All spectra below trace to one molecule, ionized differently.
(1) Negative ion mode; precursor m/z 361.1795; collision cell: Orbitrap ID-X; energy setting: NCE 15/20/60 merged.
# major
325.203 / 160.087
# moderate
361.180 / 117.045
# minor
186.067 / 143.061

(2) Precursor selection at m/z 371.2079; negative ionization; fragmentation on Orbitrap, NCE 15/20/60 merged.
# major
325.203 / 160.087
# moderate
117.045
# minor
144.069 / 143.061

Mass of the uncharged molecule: 326.2101 from 361.1795 as [M+Cl]-, 326.2097 from 371.2079 as [M+HCOO]-.
Empirical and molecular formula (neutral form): C19H26N4O
Write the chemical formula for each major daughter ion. from the [M+HCOO]- precursor, 325.203 C19H25N4O-, 160.087 C9H10N3-, 117.045 C7H5N2-
What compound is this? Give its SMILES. CC(NC(=O)NC1CCC2CCCC2C1)c1nc2ccccc2[nH]1
